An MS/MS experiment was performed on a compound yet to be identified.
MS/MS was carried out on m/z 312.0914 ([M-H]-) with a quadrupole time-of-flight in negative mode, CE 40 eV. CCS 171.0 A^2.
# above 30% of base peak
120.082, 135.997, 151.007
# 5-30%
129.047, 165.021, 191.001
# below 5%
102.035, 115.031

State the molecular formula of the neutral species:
C17H16ClN3O
Suggested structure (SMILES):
CCc1ccccc1NC(=O)CNc1cccc(Cl)c1C#N
